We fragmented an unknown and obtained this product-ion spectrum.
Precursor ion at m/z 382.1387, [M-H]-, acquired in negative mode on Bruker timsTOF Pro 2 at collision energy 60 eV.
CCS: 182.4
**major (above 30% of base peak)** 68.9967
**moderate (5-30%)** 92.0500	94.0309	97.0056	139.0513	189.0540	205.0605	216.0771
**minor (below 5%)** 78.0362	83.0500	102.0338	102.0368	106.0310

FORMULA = C18H20F3N3O3
NAME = (2S)-N-[(furan-2-yl)methyl]-3-methyl-N-[(pyridin-3-yl)methyl]-2-(2,2,2-trifluoroacetamido)butanamide
SMILES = c1(CN(Cc2ccco2)C(=O)C(NC(=O)C(F)(F)F)C(C)C)cccnc1
